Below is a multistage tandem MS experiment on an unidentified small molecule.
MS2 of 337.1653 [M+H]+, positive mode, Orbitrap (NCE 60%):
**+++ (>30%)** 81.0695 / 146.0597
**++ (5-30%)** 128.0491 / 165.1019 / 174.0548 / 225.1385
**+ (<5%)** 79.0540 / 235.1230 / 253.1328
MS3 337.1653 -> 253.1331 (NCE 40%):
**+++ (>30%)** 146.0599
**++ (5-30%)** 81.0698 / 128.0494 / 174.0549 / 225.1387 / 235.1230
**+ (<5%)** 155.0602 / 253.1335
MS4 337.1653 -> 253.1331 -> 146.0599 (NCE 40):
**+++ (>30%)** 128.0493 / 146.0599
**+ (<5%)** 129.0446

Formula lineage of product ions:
C19H21N4O2+ -(C3H4N2O)-> C16H17N2O+ -(C7H9N)-> C9H8NO+
Q: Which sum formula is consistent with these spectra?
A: C19H20N4O2
Q: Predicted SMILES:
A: Cc1noc(C2(NC(=O)c3ccc4ccccc4n3)CCCCC2)n1
